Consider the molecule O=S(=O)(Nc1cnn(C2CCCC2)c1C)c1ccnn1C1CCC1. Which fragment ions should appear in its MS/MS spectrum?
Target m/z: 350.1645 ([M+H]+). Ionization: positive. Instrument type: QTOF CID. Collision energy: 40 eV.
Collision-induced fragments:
97.0637:100 282.1026:99[C11H16N5O2S+] 96.0558:90[C4H6N3+] 114.9963:63[C3H3N2OS+] 228.0552:31[C7H10N5O2S+] 187.0541:17 160.0180:11 169.0438:10[C7H9N2OS+]
